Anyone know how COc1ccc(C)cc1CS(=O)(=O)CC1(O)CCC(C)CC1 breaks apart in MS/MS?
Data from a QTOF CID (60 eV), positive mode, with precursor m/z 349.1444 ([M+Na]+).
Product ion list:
strong (>30%): 105.0706 [C8H9+] 79.0544 [C6H7+]
medium (5-30%): 135.0811 [C9H11O+] 103.0547 [C8H7+] 77.0392 [C6H5+]
weak (<5%): 107.0869 [C8H11+] 91.0552 [C7H7+]
